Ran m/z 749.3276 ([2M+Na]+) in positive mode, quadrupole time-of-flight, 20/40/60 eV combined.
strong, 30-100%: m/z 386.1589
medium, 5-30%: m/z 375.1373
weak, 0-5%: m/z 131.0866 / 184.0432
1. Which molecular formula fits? C20H21N5O2
2. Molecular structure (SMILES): c1ccc(CC)nc1C(=O)N1CCOCC1c1ncnn1-c1ccccc1
3. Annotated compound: 4-(6-ethylpyridine-2-carbonyl)-3-(1-phenyl-1H-1,2,4-triazol-5-yl)morpholine
